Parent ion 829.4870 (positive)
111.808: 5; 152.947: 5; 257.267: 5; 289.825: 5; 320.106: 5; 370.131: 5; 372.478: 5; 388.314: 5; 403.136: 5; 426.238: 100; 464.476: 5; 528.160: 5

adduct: [2M+Na]+
formula: C22H33N3O4
instrument: Bruker timsTOF Pro 2
collision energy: stepped 20/40/60 eV
ccs: 280.0
